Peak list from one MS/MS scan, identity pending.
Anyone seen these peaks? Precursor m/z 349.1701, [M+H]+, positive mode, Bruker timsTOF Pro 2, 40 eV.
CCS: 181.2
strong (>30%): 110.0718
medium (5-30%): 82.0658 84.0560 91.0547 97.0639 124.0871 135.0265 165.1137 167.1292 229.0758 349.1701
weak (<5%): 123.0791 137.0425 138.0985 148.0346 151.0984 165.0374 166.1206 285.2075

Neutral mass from [M+H]+: 349.1701 - 1.0073 = 348.1628 Da.
55 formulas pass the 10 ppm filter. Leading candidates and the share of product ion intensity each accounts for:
C10H24N10S2 +0.4 ppm, 94%
C14H25FN4O3S -0.9 ppm, 96%
C17H24N4O2S +2.4 ppm, 97%
C12H25ClN8S +4.8 ppm, 96%
C10H21FN10OS +6.8 ppm, 94%
Most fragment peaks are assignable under C17H24N4O2S, so it is kept (+2.4 ppm, RDBE 8).
Product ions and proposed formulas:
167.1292 C8H15N4+, loss of C9H10O2S
165.1137 C8H13N4+, loss of C9H12O2S
165.0374 C9H9OS+, loss of C8H16N4O
135.0265 C8H7S+, loss of C9H18N4O2
124.0871 C6H10N3+, loss of C11H15NO2S
110.0718 C5H8N3+, loss of C12H17NO2S
91.0547 C7H7+, loss of C10H18N4O2S; benzyl/tropylium
84.0560 C3H6N3+, loss of C14H19NO2S
82.0658 C5H8N+, loss of C12H17N3O2S
Confirmed: C(C)(C)c1ccccc1S(=O)(=O)N1CCC(c2nncn2C)CC1 (C17H24N4O2S).
